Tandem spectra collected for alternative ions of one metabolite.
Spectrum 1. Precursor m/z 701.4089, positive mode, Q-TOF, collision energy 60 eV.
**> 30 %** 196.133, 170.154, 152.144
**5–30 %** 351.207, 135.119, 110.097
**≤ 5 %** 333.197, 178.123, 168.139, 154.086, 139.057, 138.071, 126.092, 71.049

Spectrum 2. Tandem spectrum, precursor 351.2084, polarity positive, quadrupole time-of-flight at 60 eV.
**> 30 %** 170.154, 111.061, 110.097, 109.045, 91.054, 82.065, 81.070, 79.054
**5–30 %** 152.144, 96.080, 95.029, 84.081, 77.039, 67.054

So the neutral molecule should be 350.2008 from 701.4089 as [2M+H]+; 350.2011 from 351.2084 as [M+H]+.
Give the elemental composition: C19H27FN2O3. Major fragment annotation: from the [M+H]+ precursor, 170.154 C10H20NO+; 111.061 C7H8F+; 109.045 C7H6F+; 91.054 C7H7+; 81.070 C6H9+. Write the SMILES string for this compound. O=C(NCc1ccc(CO)c(F)c1)N1CCC(C2CCCCO2)CC1.
